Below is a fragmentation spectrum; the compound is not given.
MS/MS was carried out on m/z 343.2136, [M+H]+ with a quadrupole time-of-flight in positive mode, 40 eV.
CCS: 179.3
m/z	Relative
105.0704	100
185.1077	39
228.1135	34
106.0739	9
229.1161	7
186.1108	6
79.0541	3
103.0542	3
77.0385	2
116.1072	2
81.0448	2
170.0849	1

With [M+H]+ as the ion type, we get M = 343.2136 - 1.0073 = 342.2063.
Mass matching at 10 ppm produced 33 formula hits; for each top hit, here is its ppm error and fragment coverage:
C19H26N4O2 +2.2 ppm, 97%
C17H31N2O3P -2.6 ppm, 78%
C12H23FN10O +6.7 ppm, 78%
The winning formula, C19H26N4O2, shows a +2.2 ppm deviation and RDBE 9.
Assigned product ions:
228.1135 C13H14N3O+, loss of C6H13NO
185.1077 C12H13N2+, loss of C7H14N2O2
105.0704 C8H9+, loss of C11H18N4O2
79.0541 C6H7+, loss of C13H20N4O2
Cleaved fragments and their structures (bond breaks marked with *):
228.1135 *C(=O)NCc1nccn1CCc1ccccc1
185.1077 *Cc1nccn1CCc1ccccc1
105.0704 *CCc1ccccc1
79.0541 *c1ccccc1
Output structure CCC1COCCN1C(=O)NCc1nccn1CCc1ccccc1, formula C19H26N4O2.
